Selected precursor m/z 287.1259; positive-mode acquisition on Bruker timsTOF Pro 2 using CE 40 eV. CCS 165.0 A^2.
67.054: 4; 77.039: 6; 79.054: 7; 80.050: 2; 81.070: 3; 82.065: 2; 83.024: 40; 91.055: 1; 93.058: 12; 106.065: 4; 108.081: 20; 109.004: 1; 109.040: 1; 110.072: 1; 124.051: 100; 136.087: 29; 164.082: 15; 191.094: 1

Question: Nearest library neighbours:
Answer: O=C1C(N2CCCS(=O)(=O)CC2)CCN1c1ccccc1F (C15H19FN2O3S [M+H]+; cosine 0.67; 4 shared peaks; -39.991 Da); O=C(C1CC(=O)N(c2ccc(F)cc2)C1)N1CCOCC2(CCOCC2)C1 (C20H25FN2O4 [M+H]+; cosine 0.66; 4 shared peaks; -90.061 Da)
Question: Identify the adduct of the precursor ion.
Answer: [M+H]+
Question: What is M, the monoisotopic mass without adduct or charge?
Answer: 286.1178
Question: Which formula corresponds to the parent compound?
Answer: C13H14N6O2
Question: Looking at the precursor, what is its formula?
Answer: C13H15N6O2+
Question: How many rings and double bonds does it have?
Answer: 10
Question: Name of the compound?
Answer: 1-methyl-6-[3-(2-methyl-1,3-oxazol-4-yl)-1,2,4-oxadiazol-5-yl]-4,5,6,7-tetrahydro-1H-1,2,3-benzotriazole
Question: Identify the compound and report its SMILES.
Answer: Cc1nc(-c2noc(C3CCc4nnn(C)c4C3)n2)co1
